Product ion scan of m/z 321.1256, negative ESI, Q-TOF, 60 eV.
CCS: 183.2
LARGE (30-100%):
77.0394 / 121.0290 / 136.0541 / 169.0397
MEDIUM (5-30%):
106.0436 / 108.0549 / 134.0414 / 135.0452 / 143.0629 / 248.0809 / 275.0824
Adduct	[M-H]-
Neutral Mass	322.1317
Formula	C19H18N2O3
Precursor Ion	C19H17N2O3-
Rdbe	12
Smiles	n1cc(NC(=O)c2cc(OC)c(C)c(OC)c2)c2ccccc2c1
Name	N-(isoquinolin-4-yl)-3,5-dimethoxy-4-methylbenzamide
